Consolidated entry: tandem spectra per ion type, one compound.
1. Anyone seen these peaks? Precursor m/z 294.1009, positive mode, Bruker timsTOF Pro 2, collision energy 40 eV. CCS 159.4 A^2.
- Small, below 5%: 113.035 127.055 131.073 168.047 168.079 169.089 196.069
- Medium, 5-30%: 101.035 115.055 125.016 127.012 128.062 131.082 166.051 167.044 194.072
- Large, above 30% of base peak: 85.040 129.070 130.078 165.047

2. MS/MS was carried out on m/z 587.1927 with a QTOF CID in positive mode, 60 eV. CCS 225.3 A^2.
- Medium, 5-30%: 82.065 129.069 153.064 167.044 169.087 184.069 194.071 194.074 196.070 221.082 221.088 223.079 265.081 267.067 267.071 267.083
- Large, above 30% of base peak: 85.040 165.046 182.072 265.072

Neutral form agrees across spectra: 293.0936 from 294.1009 as [M+H]+, 293.0927 from 587.1927 as [2M+H]+.
1. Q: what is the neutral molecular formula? C14H16ClN3O2
2. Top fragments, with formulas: from the [2M+H]+ precursor, 194.074 C11H13ClN+; 182.072 C10H13ClN+; 165.046 C10H10Cl+; 129.069 C10H9+; 85.040 C3H5N2O+
3. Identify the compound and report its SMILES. c1ccc(C2CCCN2C(=O)C2CNC(=O)N2)cc1Cl
